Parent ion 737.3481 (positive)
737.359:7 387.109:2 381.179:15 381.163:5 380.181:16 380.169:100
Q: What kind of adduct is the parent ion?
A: [2M+Na]+
Q: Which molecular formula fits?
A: C18H23N5O3
Q: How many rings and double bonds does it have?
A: 10
Q: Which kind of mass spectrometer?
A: Bruker timsTOF Pro 2
Q: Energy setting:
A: 20 eV
Q: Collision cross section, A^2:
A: 282.4
